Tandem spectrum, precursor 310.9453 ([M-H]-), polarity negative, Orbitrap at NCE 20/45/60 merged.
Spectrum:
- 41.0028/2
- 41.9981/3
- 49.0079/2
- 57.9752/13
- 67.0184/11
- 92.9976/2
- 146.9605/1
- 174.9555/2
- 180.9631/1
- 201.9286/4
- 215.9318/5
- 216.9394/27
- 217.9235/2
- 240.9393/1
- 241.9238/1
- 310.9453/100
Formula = C12H6Cl2N2O2S
Precursor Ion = C12H5Cl2N2O2S-
Groups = amide, benzene ring, furan, thiazole, aryl chloride
Smiles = O=C(Nc1nc2c(Cl)ccc(Cl)c2s1)c1ccco1
